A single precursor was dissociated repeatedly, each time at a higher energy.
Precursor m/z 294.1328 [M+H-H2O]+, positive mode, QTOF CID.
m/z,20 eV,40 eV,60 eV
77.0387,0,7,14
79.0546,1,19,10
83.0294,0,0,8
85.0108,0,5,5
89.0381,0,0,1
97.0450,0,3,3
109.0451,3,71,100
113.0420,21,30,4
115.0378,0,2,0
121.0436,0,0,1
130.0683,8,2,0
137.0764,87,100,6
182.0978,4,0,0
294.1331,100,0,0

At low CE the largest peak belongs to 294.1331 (C16H21FNOS+); by high CE, 109.0451 (C7H6F+) is largest.
Proposed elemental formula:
C16H22FNO2S
Any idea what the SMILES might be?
CC(C)(C(=O)NCC1(O)CCSCC1)c1cccc(F)c1
